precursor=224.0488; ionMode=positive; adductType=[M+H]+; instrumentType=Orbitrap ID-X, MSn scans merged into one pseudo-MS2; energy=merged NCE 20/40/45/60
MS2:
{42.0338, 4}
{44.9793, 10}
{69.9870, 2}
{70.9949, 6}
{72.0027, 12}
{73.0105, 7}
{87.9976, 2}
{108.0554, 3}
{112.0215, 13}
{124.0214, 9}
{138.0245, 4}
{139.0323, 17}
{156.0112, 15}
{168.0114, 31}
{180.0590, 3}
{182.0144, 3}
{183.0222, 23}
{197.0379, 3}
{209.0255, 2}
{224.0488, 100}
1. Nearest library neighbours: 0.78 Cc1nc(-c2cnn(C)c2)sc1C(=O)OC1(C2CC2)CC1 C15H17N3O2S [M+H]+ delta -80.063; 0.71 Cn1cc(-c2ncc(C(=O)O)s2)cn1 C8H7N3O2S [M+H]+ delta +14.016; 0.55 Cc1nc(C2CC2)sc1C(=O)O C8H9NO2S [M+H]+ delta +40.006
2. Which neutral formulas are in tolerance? C9H9N3O2S (-0.1 ppm), C7H3F2N7 (-1.2 ppm), C9H6F5N (-2.3 ppm), C7H11FNO4P (+2.5 ppm), C6H7F2N3O4 (+4.8 ppm); 6 CHNOPSFCl formulas within 5 ppm
3. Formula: C9H9N3O2S
4. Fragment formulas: 180.0590 C8H10N3S+
5. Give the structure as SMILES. Cc1nc(-c2cnn(C)c2)sc1C(=O)O
